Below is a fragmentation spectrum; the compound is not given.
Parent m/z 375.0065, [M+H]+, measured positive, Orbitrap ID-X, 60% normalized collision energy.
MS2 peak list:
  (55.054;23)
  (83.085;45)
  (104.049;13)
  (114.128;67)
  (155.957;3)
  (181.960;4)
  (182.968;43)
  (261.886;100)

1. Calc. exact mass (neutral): 373.9993
2. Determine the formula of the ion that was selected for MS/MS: C14H21Br2N2+
3. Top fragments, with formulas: 261.886 C7H6Br2N+; 182.968 C7H6BrN+; 181.960 C7H5BrN+; 114.128 C7H16N+; 83.085 C6H11+; 55.054 C4H7+
4. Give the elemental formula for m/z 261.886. C7H6Br2N+
5. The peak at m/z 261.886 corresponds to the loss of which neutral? C7H15N
6. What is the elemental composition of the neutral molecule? C14H20Br2N2
7. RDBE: 5
8. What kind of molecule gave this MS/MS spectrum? Phenylmethylamines
9. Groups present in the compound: tertiary amine, aniline nitrogen, benzene ring, aryl bromide
10. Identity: bromhexine
11. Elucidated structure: CN(Cc1cc(Br)cc(Br)c1N)C1CCCCC1
